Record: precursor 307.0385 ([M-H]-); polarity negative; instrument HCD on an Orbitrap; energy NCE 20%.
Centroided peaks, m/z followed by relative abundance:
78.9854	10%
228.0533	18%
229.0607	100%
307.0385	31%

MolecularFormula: C13H12N2O5S. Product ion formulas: 229.0607 C12H9N2O3-, 228.0533 C12H8N2O3-, 78.9854 CH3O2S-. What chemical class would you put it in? Diphenylethers. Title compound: nimesulide. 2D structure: CS(=O)(=O)Nc1ccc([N+](=O)[O-])cc1Oc1ccccc1.
